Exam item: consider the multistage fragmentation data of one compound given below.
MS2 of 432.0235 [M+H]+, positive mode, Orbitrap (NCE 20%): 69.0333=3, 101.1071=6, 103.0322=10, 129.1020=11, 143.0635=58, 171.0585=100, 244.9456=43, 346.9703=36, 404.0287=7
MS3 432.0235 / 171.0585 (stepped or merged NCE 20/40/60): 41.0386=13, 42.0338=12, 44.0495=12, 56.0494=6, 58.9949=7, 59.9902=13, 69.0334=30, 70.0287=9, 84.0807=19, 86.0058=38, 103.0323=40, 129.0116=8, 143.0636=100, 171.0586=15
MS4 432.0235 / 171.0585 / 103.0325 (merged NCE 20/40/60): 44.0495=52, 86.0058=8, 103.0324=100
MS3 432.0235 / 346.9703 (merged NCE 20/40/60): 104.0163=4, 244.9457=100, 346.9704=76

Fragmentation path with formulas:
C15H19IN3O2S+, minus C8H8INO gives C7H11N2OS+, minus C4H4O gives C3H7N2S+
C15H19IN3O2S+, minus C4H7NO gives C11H12IN2OS+
Give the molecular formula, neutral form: C15H18IN3O2S. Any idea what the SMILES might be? CCC1C(=O)NCCN1C(=S)NC(=O)c1ccc(C)c(I)c1.
